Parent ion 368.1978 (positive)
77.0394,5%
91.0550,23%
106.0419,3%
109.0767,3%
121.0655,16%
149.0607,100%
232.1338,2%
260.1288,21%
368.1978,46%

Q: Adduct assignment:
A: [M+H]+
Q: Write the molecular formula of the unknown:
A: C21H25N3O3
Q: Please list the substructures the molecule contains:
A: amide; methoxy; benzene ring; pyridine; piperidine
Q: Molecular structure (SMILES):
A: COc1cc(C(=O)N2CCCC(C(=O)Nc3ccc(C)cn3)C2)ccc1C
Q: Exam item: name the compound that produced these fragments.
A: 1-(3-methoxy-4-methylbenzoyl)-N-(5-methylpyridin-2-yl)piperidine-3-carboxamide
Q: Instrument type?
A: Bruker timsTOF Pro 2
Q: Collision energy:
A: stepped 20/40/60 eV
Q: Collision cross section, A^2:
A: 193.3
